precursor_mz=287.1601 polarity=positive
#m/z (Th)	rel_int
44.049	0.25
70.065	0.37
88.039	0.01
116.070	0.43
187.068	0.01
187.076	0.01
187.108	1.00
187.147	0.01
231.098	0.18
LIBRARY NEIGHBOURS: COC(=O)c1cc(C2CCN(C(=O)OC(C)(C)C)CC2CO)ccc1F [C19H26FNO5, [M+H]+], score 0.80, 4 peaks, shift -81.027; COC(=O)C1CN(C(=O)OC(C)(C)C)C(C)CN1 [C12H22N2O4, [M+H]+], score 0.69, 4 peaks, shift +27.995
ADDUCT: [M+H]+
FORMULA: C13H22N2O5
FRAGMENTS: 231.098 C9H15N2O5+, 187.108 C8H15N2O3+, 116.070 C5H10NO2+, 70.065 C4H8N+, 44.049 C2H6N+
NEUTRAL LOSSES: C4H8 (butene) to 231.098; C5H8O2 (a Boc group, as isobutene + CO2) to 187.108
RDBE: 4
SMILES: CC(NC(=O)OC(C)(C)C)C(=O)N1CCCC1C(=O)O
NAME: Boc-ala-pro-oh
INSTRUMENT: Orbitrap ID-X
COLLISION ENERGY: NCE 15/20/60 merged
